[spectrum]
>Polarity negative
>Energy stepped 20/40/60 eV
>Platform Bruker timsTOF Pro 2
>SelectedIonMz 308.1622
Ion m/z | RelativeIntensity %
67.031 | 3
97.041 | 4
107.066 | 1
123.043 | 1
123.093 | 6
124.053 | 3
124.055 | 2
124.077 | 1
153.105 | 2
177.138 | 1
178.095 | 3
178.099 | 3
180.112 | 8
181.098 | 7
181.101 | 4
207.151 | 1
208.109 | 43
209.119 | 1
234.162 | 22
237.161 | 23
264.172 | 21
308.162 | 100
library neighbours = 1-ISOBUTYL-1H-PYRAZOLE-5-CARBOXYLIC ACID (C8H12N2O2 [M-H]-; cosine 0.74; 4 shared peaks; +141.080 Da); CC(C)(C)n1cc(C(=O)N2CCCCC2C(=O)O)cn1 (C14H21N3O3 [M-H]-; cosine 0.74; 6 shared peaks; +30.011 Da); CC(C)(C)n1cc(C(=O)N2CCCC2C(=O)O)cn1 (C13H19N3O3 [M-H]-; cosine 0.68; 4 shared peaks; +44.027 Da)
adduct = [M-H]-
neutral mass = 309.1689
formula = C15H23N3O4
fragments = 264.172 C14H22N3O2-, 234.162 C13H20N3O-, 208.109 C10H14N3O2-, 124.053 C5H6N3O-, 123.093 C7H11N2-, 97.041 C4H5N2O-, 67.031 C3H3N2-
rdbe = 6
smiles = CC(C)(C)n1cc(C(=O)N(CC(=O)O)C2CCOCC2)cn1
